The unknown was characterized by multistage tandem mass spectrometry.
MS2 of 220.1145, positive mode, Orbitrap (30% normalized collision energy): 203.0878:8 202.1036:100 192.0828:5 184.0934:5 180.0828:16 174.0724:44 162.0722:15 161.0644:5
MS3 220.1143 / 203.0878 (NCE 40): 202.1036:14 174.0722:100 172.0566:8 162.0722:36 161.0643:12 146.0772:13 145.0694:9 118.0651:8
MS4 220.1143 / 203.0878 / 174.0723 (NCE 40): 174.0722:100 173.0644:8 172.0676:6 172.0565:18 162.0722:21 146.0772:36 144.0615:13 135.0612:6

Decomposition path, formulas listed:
C11H15BNO3+, minus H3N gives C11H12BO3+
ADDUCT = [M+H-H2O]+
FORMULA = C11H16BNO4
SMILES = NCC1OB(O)c2c(OCCCO)cccc21
NAME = Epetraborole
